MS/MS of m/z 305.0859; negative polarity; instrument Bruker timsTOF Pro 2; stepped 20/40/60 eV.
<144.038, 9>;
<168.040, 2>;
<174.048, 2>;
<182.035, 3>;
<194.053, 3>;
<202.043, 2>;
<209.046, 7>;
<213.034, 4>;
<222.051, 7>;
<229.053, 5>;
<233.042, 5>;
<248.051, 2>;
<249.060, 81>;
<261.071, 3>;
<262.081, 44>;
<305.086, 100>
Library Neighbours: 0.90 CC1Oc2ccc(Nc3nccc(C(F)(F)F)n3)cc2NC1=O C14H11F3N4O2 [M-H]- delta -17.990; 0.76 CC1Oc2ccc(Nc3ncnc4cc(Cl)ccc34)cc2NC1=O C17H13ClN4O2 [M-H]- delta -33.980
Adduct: [M-H]-
Formula: C14H12F2N4O2
Smiles: CC1Oc2ccc(Nc3cc(C(F)F)ncn3)cc2NC1=O
